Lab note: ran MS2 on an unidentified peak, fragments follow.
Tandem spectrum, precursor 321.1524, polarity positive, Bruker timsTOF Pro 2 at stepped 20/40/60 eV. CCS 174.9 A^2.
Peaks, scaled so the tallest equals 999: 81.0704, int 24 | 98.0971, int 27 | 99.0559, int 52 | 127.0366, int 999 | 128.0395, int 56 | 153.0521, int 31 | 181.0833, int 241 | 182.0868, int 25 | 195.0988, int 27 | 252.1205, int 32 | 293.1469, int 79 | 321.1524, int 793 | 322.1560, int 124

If [M+H]+ is correct, the neutral compound is 321.1524 - 1.0073 = 320.1451 Da.
Formula: C16H18F2N4O, +0.8 ppm, RDBE 9 (one of 40 candidates at 10 ppm).
Candidate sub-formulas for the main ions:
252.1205 C14H16F2NO+, loss of C2H3N3
181.0833 C11H11F2+, loss of C5H8N4O
153.0521 C9H7F2+, loss of C7H12N4O
127.0366 C7H5F2+, loss of C9H14N4O
Here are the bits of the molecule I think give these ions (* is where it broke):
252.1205 *CC(=O)NCC1(c2ccc(F)cc2F)CCCC1
181.0833 *C1(c2ccc(F)cc2F)CCCC1
Solution: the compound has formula C16H18F2N4O and SMILES c1cc(C2(CNC(=O)Cn3ccnn3)CCCC2)c(F)cc1F.
